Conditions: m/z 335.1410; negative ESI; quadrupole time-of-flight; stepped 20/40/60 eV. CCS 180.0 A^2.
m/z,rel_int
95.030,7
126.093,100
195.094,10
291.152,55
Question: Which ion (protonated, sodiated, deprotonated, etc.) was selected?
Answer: [M-H]-
Question: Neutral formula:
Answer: C17H21FN2O4
Question: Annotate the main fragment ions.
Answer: 291.152 C16H20FN2O2-; 195.094 C10H12FN2O-; 126.093 C7H12NO-
Question: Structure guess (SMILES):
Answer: CC(NC(=O)CN1CCCCCC1=O)(C(=O)O)c1ccc(F)cc1
